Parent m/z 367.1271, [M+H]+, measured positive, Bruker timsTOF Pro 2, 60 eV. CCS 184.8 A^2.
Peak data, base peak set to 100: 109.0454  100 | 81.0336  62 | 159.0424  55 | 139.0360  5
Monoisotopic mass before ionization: 366.1191
Determine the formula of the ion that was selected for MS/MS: C18H18F3N2O3+
Fragmentation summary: 159.0424 C8H6F3+, 81.0336 C5H5O+
Deduce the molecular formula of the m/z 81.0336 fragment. C5H5O+
To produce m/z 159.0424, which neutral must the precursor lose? C10H12N2O3
Write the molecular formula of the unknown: C18H17F3N2O3
Number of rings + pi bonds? 10
Substructures: amide, lactam, benzene ring, furan, trifluoromethyl
SMILES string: C(F)(F)(F)C(NC(=O)C1CC(=O)N(Cc2ccco2)C1)c1ccccc1
